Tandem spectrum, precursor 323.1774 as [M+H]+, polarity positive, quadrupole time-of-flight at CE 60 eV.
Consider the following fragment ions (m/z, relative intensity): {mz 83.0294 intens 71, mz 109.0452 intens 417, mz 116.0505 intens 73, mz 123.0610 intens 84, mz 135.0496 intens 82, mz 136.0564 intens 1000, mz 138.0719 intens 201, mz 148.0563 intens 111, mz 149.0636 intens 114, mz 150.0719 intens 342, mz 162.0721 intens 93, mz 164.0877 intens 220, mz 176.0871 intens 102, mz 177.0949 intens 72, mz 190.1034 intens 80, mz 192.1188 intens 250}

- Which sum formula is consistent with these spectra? C17H23FN2O3
- Structure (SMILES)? Cc1ccc(F)c(N2CCCC(NC(=O)C3COCCO3)C2)c1
